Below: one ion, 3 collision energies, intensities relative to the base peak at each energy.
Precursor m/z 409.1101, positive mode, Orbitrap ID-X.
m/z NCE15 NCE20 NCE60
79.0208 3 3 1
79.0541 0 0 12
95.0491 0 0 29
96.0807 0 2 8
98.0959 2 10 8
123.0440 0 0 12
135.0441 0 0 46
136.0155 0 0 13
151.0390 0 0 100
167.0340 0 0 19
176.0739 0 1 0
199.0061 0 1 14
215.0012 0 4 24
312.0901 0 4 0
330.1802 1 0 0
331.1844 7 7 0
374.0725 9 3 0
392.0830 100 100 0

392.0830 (C15H22NO7S2+) dominates at low energy and 151.0390 (C8H7O3+) at high energy.
1. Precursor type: [M+NH4]+
2. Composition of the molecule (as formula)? C15H21NO7S2
3. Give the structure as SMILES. COc1ccc(S(=O)(=O)N2CCCC(S(C)(=O)=O)CC2)cc1C(=O)O
